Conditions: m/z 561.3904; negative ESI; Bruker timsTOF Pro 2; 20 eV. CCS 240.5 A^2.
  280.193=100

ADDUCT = [2M-H]-
NEUTRAL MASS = 281.1991
FORMULA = C16H27NO3
FRAGMENTS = 280.193 C16H26NO3-
RDBE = 4
